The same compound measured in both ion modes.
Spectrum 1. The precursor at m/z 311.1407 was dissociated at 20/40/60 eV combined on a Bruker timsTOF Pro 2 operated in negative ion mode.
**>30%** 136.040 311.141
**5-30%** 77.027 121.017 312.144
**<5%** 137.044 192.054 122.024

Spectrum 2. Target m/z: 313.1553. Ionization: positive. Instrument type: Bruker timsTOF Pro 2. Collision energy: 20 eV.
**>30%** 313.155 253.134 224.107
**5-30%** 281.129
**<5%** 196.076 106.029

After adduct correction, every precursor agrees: 312.1480 from 311.1407 as [M-H]-, 312.1480 from 313.1553 as [M+H]+.
Question: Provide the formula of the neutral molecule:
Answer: C18H20N2O3
Question: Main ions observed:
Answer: from the [M+H]+ precursor, 281.129 C17H17N2O2+; 253.134 C16H17N2O+; 224.107 C15H14NO+
Question: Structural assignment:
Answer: C(=O)(OC)c1cc(C(=O)NCC(C)c2cccc(C)c2)ccn1
